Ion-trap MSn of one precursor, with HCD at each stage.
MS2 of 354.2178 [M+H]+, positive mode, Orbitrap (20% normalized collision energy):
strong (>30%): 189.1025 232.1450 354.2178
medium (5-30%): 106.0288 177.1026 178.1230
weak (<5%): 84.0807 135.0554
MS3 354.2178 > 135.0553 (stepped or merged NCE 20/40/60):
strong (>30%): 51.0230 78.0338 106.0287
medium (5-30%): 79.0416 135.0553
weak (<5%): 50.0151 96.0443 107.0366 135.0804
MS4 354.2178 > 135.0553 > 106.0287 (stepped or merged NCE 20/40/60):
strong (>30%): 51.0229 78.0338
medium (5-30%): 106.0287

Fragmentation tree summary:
C21H28N3O2+ -(C14H21NO)-> C7H7N2O+ -(CH3N)-> C6H4NO+
{"formula": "C21H27N3O2", "smiles": "Cc1ccc(C)c(OCCNC2CCN(C(=O)c3ccncc3)CC2)c1"}
